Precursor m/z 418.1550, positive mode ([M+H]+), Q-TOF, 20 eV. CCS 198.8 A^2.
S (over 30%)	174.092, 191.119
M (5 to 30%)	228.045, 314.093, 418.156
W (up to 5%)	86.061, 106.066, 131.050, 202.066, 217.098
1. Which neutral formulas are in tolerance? C13H29Cl2N7O2S (-0.8 ppm), C19H23N5O4S (+1.6 ppm), C15H27F3N3O3PS (+3.5 ppm), C12H23F3N7O4P (-5.8 ppm); 157 CHNOPSFCl formulas within 10 ppm
2. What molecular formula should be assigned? C19H23N5O4S
3. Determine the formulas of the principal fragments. 191.119 C11H15N2O+; 174.092 C11H12NO+; 86.061 C4H8NO+
4. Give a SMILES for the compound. CN(C)S(=O)(=O)c1ccc(NC(=O)N2CCNC(=O)CC2c2ccccc2)nc1
